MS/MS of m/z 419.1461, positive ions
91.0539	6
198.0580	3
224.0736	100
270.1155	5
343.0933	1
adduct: [M+H]+
neutral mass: 418.1385
formula: C21H26N2O3S2
fragments: 270.1155 C13H20NO3S+, 224.0736 C11H14NO2S+, 198.0580 C9H12NO2S+, 91.0539 C7H7+
diagnostic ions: 91.0539 = benzyl/tropylium
groups: ester; benzene ring; thiophene
smiles: C1OC(C)(CC)Cc2c1sc(NC(=S)NCc1ccccc1)c2C(=O)OCC
instrument: Orbitrap ID-X
collision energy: NCE 20%
